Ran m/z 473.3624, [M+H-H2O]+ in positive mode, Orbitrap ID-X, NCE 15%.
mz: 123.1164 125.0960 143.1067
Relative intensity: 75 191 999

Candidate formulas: C30H50O5 (-0.3 ppm), C23H50N6O3S (-1.7 ppm), C31H54S2 (-2.1 ppm), C23H47FN6O4 (+2.9 ppm), C34H50S (+4.8 ppm); 19 CHNOPSFCl formulas within 5 ppm. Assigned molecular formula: C30H50O5. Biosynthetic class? Terpenoids / Triterpenoids. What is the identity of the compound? Cycloastragenol. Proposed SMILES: OC1CC2(C)C3CC(O)C4C(C)(C)C(O)CCC45CC35CCC2(C)C1C1(C)CCC(C(C)(C)O)O1. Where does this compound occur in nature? Astragalus dissectus, Astragalus mongholicus, Astragalus membranaceus, Astragalus pterocephalus and 17 more.
